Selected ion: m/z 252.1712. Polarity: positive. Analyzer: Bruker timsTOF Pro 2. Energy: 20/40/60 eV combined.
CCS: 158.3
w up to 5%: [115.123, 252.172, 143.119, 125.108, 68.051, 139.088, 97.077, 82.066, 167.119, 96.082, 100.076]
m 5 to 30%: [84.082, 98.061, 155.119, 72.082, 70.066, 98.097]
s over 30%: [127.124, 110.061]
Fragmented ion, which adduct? [M+H]+. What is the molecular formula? C13H21N3O2. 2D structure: CCC1C(=O)NCCCN1Cc1oc(C)nc1C.
